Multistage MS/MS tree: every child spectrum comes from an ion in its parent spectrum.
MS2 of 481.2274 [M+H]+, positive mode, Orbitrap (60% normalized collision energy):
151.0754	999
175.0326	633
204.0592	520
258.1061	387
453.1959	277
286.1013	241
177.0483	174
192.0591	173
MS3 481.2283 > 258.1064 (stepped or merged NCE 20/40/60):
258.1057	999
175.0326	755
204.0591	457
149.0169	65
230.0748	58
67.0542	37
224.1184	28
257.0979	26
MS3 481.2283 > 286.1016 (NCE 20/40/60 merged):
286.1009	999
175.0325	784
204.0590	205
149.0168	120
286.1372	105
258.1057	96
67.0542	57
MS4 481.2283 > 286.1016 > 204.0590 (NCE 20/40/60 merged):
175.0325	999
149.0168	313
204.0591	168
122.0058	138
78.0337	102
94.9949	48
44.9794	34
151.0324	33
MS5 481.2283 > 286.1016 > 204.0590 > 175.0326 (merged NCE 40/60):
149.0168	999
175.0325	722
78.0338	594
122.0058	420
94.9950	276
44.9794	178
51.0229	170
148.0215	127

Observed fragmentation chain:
C26H33N4O3S+ -(C12H17NO3)-> C14H16N3S+
C26H33N4O3S+ -(C11H17NO2)-> C15H16N3OS+ -(C5H6O)-> C10H10N3S+ -(CH3N)-> C9H7N2S+
- Anyone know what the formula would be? C26H32N4O3S
- Which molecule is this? 1-{2-CYCLOBUTYL-5-METHYLTHIENO[3,4-D]PYRIMIDIN-4-YL}-N-[(3,5-DIMETHOXYPHENYL)METHYL]PIPERIDINE-4-CARBOXAMIDE
- Give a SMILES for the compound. COc1cc(CNC(=O)C2CCN(c3nc(C4CCC4)nc4csc(C)c34)CC2)cc(OC)c1
